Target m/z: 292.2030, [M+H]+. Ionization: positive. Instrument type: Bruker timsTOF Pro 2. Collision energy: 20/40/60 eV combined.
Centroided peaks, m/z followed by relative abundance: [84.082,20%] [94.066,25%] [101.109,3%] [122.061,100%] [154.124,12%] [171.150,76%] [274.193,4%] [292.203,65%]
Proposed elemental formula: C16H25N3O2
Q: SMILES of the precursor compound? Cc1ccc(O)c(CNC2CCN(C(=O)C(C)C)CC2)n1
